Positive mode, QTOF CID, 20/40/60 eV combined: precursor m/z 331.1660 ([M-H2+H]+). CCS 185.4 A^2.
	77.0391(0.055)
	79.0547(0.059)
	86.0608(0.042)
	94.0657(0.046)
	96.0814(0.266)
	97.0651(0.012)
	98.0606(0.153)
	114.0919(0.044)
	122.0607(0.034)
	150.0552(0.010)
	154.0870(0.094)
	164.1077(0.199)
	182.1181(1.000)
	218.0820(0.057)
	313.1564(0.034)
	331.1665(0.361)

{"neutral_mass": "332.1736", "formula": "C18H24N2O4", "smiles": "CCCC(=O)N1CCCCC1C(=O)Nc1ccc(C)c(C(=O)O)c1"}
